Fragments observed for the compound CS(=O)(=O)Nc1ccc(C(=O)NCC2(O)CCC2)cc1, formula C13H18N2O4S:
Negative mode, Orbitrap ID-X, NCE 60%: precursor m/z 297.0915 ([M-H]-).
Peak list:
Less abundant [5-30%]: m/z 76.9698	190.0741	98.0242	131.0609	218.1054	41.9981	219.1133	191.0819	117.0453	147.0558	133.0402
Abundant [above 30% of base peak]: m/z 92.0501
